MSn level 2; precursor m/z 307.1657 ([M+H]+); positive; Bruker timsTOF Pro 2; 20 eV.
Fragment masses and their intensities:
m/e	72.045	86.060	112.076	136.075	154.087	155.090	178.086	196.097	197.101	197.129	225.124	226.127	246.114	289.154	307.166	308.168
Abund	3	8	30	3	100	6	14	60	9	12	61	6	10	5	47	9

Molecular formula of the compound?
C16H22N2O4
Groups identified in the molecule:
amide; lactam; morpholine; furan
Give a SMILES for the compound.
O=C1CCCCC(CC(=O)N2CCOC(c3ccco3)C2)N1
